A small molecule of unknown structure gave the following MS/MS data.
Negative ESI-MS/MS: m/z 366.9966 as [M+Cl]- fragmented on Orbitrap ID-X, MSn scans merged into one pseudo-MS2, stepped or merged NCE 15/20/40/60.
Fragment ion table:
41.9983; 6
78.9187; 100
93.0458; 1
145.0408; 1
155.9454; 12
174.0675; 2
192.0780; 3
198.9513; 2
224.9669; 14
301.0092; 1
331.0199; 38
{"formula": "C14H13BrN4O", "smiles": "O=C(NC1CN(c2ccccn2)C1)c1cncc(Br)c1"}
